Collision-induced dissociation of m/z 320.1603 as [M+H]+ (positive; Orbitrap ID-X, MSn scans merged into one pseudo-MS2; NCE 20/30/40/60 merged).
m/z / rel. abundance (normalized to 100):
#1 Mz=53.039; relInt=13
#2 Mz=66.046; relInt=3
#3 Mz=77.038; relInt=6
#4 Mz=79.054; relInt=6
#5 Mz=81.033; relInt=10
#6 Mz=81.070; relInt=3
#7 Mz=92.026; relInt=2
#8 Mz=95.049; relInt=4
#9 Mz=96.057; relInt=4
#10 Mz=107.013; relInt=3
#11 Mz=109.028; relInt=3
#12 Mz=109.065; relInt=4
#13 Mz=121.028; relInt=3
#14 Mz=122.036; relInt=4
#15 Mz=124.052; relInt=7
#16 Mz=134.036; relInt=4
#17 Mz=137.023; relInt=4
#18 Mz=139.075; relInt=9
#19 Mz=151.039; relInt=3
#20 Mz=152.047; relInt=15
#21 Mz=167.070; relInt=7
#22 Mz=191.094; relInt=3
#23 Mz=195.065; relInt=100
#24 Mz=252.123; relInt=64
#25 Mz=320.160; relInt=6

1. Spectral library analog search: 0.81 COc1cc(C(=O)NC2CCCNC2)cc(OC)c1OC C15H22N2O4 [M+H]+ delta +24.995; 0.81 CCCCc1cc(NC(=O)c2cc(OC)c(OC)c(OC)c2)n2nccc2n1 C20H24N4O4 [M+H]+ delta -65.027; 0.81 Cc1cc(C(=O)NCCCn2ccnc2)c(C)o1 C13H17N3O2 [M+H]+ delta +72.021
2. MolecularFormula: C16H21N3O4
3. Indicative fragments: 77.038 = phenyl
4. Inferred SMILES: COc1cc(C(=O)NCCCn2ccnc2)cc(OC)c1OC
